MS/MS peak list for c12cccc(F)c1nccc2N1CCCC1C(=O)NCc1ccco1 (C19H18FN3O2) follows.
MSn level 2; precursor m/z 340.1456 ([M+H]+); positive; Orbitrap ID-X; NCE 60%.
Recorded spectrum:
minor, <5% | 260.1194
intermediate, 5-30% | 81.0332, 147.0477, 174.0714, 188.0743, 215.0981
dominant, >30% | 161.0634, 187.0665
